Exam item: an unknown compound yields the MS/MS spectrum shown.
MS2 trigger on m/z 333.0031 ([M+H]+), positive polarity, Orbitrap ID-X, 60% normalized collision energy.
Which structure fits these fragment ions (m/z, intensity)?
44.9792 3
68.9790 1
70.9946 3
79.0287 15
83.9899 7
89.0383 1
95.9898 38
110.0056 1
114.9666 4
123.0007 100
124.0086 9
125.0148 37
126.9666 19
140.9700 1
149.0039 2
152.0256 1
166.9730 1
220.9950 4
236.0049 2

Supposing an [M+H]+ ion, M works out to 333.0031 - 1.0073 = 331.9958 Da.
The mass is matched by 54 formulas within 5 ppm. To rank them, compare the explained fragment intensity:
C14H9ClN4S2 +0.3 ppm, 100%
C9H6F2N6O2S2 -1.0 ppm, 100%
C12H5FN6OS2 +2.4 ppm, 100%
Tied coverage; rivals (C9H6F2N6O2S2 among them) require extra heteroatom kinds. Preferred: C14H9ClN4S2, +0.3 ppm, RDBE 12.
Fragment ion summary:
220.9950 C8H5N4S2+, loss of C6H5Cl
125.0148 C7H6Cl+, loss of C7H4N4S2; chlorobenzyl
Substructures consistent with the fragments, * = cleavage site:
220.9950 *Cc1nnc2sc(-c3cccs3)nn12
125.0148 *Cc1ccc(Cl)cc1
Compound: c1cc(Cc2nnc3sc(-c4cccs4)nn23)ccc1Cl; Formula: C14H9ClN4S2
